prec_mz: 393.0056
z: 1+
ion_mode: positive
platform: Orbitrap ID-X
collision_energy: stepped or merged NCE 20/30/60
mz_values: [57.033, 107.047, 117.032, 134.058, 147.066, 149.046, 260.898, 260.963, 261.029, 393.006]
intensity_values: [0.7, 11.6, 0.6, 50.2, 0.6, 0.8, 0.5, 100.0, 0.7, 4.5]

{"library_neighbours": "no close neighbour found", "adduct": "[M+H]+", "formula": "C11H13IN4O4", "neutral_losses": "C5H8O4 (an anhydropentose) to 260.963", "rdbe": "7", "smiles": "Nc1ncnc2c1c(I)cn2C1OC(CO)C(O)C1O", "name": "5-Iodotubercidin"}
